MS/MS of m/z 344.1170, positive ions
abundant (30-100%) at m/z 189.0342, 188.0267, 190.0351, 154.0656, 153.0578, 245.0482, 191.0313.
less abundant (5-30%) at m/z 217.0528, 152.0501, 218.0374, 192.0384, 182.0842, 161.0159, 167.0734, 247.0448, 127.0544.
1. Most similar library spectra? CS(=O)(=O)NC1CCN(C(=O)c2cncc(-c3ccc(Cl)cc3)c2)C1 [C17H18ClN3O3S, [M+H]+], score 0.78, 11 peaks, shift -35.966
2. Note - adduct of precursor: [M+H]+
3. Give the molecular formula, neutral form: C18H18ClN3O2
4. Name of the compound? 2-{[5-(4-chlorophenyl)pyridin-3-yl]formamido}-N-(cyclopropylmethyl)acetamide
5. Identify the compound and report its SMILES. O=C(CNC(=O)c1cncc(-c2ccc(Cl)cc2)c1)NCC1CC1
6. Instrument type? Bruker timsTOF Pro 2
7. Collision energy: 60 eV
8. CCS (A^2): 197.3
